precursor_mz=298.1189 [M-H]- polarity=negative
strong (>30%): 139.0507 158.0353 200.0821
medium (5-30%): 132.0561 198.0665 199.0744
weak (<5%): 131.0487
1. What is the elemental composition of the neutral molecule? C16H17N3O3
2. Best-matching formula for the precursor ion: C16H16N3O3-
3. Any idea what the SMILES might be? O=C(Nc1cccc(-c2noc(C3CCCO3)n2)c1)C1CC1
4. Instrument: Orbitrap ID-X
5. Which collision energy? NCE 45
